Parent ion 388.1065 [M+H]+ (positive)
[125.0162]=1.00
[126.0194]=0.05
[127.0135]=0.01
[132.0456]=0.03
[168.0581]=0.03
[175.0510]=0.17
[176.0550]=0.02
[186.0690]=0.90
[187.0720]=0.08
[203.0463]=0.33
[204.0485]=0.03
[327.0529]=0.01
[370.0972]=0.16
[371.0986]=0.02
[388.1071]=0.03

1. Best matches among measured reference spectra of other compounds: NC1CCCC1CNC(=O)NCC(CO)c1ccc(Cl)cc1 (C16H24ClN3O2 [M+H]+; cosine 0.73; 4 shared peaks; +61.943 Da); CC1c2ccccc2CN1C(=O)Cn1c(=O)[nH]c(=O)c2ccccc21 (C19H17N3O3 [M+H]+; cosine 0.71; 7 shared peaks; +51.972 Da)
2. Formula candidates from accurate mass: C19H18ClN3O4 (+1.7 ppm), C10H21ClF3N3O7 (-7.2 ppm), C12H22F5NO3S2 (+8.0 ppm), C16H20Cl2FN5O (-9.5 ppm), C14H21Cl2F6N (+9.6 ppm); 147 CHNOPSFCl formulas within 10 ppm
3. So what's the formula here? C19H18ClN3O4
4. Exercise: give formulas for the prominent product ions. 370.0972 C19H17ClN3O3+; 186.0690 C9H13ClNO+; 175.0510 C9H7N2O2+; 125.0162 C7H6Cl+
5. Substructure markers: 125.0162 = chlorobenzyl
6. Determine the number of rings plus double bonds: 12
7. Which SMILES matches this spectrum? c1cc(Cl)ccc1CN(CCO)C(=O)Cn1c(=O)[nH]c(=O)c2ccccc21
8. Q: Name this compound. N-[(4-chlorophenyl)methyl]-2-(2,4-dioxo-1,2,3,4-tetrahydroquinazolin-1-yl)-N-(2-hydroxyethyl)acetamide
9. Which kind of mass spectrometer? Bruker timsTOF Pro 2
10. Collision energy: 20 eV
11. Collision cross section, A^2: 189.6
